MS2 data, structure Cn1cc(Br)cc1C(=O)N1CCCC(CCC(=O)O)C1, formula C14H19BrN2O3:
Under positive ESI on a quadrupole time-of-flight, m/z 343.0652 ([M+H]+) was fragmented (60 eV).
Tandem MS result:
78.0341 : 0.079 / 79.0430 : 0.114 / 79.0543 : 0.053
81.0699 : 0.062 / 91.0531 : 0.021 / 93.0708 : 0.052
94.0651 : 0.028 / 95.0849 : 0.068 / 96.0821 : 0.119
107.0359 : 0.028 / 109.0665 : 0.021 / 116.9342 : 0.081
130.9495 : 0.213 / 140.1080 : 0.033 / 157.9607 : 0.484
185.9556 : 1.000
